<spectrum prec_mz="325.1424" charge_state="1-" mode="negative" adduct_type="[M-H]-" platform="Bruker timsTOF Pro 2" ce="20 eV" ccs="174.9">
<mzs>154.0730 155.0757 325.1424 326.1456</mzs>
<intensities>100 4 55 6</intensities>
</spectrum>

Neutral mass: 326.1491. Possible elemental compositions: C10H24Cl2N8 (-1.3 ppm), C16H18N6O2 (+1.7 ppm), C15H31ClOS2 (-2.5 ppm); 47 CHNOPSFCl formulas within 10 ppm. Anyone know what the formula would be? C16H18N6O2. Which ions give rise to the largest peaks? 154.0730 C5H8N5O-. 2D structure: Cn1cc(CC(=O)N2CCOC(c3nnn[nH]3)C2)c2ccccc21.
